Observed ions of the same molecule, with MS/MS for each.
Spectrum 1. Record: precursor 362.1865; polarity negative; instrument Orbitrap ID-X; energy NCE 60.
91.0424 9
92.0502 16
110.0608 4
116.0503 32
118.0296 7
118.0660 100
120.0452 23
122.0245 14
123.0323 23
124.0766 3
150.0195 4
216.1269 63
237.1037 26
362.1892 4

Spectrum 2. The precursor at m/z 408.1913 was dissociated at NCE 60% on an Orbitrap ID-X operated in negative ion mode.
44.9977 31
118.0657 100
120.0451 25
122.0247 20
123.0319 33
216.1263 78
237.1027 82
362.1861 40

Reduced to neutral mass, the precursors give 363.1938 from 362.1865 as [M-H]-, 363.1931 from 408.1913 as [M+HCOO]-.
{"formula": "C22H25N3O2", "fragments": "from the [M-H]- precursor, 237.1037 C15H13N2O-; 216.1269 C13H16N2O-; 120.0452 C7H6NO-; 118.0660 C8H8N-; 116.0503 C8H6N-", "smiles": "C1NCCC1CCC(=O)Nc1ccc(C(=O)N2CCc3ccccc32)cc1"}
